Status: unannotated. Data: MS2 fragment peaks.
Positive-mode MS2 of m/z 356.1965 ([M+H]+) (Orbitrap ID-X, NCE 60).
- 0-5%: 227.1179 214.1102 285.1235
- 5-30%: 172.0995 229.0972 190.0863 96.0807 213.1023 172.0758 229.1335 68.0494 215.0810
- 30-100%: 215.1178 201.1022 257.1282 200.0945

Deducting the [M+H]+ adduct from the precursor gives 356.1965 - 1.0073 = 355.1892 Da.
Against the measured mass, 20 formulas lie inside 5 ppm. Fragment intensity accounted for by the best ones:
C10H23F2N9O3 +0.1 ppm, 93%
C20H25N3O3 -1.0 ppm, 100%
C13H22FN9O2 +3.3 ppm, 89%
best_formula=C20H25N3O3 ppm_error=-1.0 rdbe=10
Fragment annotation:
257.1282 C15H17N2O2+, loss of C5H9NO
215.1178 C13H15N2O+, loss of C7H11NO2
201.1022 C12H13N2O+, loss of C8H13NO2
200.0945 C12H12N2O+, loss of C8H14NO2
172.0995 C11H12N2+, loss of C9H14NO3
Matched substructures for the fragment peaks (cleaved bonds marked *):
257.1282 *C1CN(c2cc(C)c3ccc(OC)cc3n2)CCO1
The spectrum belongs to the C20H25N3O3 compound COc1ccc2c(C)cc(N3CCOC(C(=O)N4CCCC4)C3)nc2c1.
